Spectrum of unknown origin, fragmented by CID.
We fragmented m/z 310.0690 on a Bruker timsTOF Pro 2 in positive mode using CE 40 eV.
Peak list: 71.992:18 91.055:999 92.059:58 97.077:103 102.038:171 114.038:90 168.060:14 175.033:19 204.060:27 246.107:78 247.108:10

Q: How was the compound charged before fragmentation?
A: [M+H]+
Q: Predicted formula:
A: C13H15N3O2S2
Q: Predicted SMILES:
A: O=S(=O)(Cc1ccccc1)c1nnc(N2CCCC2)s1
